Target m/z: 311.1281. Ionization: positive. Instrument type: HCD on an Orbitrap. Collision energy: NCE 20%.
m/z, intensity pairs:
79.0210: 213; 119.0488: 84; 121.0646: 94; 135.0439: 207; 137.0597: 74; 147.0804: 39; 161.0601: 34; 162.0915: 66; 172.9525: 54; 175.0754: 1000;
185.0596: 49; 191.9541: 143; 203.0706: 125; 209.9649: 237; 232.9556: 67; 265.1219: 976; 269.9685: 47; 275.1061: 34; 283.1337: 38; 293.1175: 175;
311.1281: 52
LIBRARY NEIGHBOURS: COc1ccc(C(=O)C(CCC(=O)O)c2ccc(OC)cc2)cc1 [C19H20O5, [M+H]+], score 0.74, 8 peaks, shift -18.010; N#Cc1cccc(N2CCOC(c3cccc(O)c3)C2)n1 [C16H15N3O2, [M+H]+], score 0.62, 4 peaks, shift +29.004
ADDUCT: [M+H-H2O]+
CANDIDATE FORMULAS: C19H20O5 (+1.0 ppm), C20H24S2 (-1.7 ppm), C20H16N4O (-3.1 ppm); 26 CHNOPSFCl formulas within 5 ppm
FORMULA: C19H20O5
DIAGNOSTIC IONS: 135.0439 = methylenedioxybenzyl or methoxybenzoyl
SMILES: COc1ccccc1C(=O)C(CCC(=O)O)c1ccccc1OC
NAME: 4,5-bis(2-methoxyphenyl)-5-oxopentanoic acid
